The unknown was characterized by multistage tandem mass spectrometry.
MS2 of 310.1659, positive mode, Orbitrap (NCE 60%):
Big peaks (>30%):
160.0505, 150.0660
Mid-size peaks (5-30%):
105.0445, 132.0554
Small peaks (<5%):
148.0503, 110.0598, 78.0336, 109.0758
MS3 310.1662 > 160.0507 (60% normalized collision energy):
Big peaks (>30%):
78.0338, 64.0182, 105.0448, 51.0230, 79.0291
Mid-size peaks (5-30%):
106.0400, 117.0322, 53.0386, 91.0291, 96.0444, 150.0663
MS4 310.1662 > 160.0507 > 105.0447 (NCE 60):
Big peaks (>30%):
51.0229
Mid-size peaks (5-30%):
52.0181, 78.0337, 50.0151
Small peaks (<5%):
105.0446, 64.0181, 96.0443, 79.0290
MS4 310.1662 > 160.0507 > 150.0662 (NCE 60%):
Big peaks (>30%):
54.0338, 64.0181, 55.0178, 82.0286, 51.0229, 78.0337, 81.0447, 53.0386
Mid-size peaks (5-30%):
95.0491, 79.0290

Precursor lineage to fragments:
C17H20N5O+ -(C9H14N2)-> C8H6N3O+ -(C2HNO)-> C6H5N2+
{"adduct": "[M+H]+", "formula": "C17H19N5O", "smiles": "Cc1[nH]nc2ncc(C(=O)N(Cc3ccccn3)C(C)C)cc12"}
